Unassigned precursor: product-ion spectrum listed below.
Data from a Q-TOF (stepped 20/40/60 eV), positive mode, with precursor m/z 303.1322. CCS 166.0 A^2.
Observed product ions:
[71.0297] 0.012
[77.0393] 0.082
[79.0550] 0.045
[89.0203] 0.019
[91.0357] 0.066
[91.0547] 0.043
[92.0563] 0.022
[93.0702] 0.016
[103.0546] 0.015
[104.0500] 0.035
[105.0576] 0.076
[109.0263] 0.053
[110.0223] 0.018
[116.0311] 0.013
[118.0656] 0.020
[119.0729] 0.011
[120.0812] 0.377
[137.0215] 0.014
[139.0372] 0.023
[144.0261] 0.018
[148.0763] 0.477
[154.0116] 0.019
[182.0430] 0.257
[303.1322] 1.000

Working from [M+H]+: M = 303.1322 - 1.0073 = 302.1249 Da.
Mass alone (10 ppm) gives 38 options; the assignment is C14H17F3N2O2, error +2.4 ppm, RDBE 6.
Consistent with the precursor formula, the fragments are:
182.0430 C6H7F3NO2+, loss of C8H11N
148.0763 C9H10NO+, loss of C5H8F3NO
120.0812 C8H10N+, loss of C6H8F3NO2
109.0263 C4H4F3+, loss of C10H14N2O2
105.0576 C7H7N+, loss of C7H11F3NO2
104.0500 C7H6N+, loss of C7H12F3NO2
91.0547 C7H7+, loss of C7H11F3N2O2
91.0357 C4H5F2+, loss of C10H13FN2O2
Substructures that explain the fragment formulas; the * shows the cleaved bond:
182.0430 *C(=O)N1CCC(O)(C(F)(F)F)C1
148.0763 *C(=O)c1cccc(N(C)C)c1
120.0812 *c1cccc(N(C)C)c1
The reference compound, CN(C)c1cccc(C(=O)N2CCC(O)(C(F)(F)F)C2)c1, has the formula C14H17F3N2O2.
